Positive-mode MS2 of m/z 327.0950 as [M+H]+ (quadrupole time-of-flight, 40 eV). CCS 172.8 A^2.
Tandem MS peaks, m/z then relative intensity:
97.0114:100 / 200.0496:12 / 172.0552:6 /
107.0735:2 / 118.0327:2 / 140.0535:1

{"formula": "C13H18N4O2S2", "smiles": "c1nnc(SCC(=O)N(C)Cc2cccs2)n1CCOC"}
